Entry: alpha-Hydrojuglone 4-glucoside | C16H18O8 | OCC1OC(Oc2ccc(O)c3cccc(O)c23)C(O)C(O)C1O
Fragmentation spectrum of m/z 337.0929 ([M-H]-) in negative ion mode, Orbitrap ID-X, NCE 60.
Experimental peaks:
130.042 21
131.050 200
147.045 49
157.029 33
174.032 456
175.040 999
